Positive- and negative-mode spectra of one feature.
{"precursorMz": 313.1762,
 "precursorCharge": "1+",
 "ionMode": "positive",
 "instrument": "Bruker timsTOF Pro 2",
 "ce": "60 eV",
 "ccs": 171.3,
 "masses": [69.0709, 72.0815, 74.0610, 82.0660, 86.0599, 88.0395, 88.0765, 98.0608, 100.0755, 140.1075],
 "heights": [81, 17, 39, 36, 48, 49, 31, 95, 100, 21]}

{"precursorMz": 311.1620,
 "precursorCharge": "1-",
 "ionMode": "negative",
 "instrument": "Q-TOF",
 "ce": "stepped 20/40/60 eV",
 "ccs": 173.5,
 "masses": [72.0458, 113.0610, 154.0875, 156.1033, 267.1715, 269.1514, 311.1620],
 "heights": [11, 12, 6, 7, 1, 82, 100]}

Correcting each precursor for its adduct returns 312.1689 from 313.1762 as [M+H]+, 312.1693 from 311.1620 as [M-H]-.
Candidate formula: C15H24N2O5
Main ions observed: from the [M+H]+ precursor, 100.0755 C5H10NO+; 98.0608 C5H8NO+; 88.0395 C3H6NO2+; 86.0599 C4H8NO+; 69.0709 C5H9+
SMILES: CC(=O)N(CC(=O)O)CC1CN(C(=O)C2CC(C)C2)CCO1
